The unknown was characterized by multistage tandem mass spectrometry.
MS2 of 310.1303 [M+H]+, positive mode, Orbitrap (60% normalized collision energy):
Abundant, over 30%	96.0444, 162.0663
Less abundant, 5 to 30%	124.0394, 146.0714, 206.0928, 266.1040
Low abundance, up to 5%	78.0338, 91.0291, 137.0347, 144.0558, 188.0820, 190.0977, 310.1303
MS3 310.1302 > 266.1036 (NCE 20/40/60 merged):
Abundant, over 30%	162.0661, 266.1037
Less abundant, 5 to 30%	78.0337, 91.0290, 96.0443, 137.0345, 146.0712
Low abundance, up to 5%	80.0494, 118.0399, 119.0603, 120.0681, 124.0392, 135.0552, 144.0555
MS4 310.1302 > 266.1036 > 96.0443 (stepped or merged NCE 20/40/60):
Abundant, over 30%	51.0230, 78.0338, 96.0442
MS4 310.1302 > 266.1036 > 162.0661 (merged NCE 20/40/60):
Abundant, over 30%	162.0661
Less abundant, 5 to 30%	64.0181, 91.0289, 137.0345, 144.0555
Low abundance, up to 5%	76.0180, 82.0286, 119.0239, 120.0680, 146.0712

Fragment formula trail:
C16H16N5O2+ -(C2H4O)-> C14H12N5O+
FORMULA	C16H15N5O2
SMILES	c1ccc(-c2nc(-c3ccnc(N4CCOCC4)c3)no2)nc1
NAME	4-{4-[5-(PYRIDIN-2-YL)-1,2,4-OXADIAZOL-3-YL]PYRIDIN-2-YL}MORPHOLINE
